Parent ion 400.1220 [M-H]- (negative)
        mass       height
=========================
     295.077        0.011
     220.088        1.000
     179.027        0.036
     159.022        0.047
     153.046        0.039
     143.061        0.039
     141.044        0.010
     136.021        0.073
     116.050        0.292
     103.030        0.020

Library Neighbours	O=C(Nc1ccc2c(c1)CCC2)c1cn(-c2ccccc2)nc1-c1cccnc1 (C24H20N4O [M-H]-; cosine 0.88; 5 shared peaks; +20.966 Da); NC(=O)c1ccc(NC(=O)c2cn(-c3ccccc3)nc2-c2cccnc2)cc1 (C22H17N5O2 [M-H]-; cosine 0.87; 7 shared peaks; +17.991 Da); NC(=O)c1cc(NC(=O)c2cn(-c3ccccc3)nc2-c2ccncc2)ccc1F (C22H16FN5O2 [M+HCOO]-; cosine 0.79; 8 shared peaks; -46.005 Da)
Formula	C22H16FN5O2
Fragments	220.088 C14H10N3-, 159.022 C8H3N2O2-, 153.046 C10H5N2-, 143.061 C9H7N2-, 136.021 C7H3FNO-
Name	N-(3-carbamoyl-4-fluorophenyl)-1-phenyl-3-(pyridin-3-yl)-1H-pyrazole-4-carboxamide
Smiles	NC(=O)c1cc(NC(=O)c2cn(-c3ccccc3)nc2-c2cccnc2)ccc1F
Instrument	Bruker timsTOF Pro 2
Collision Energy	40 eV
Ccs	203.3
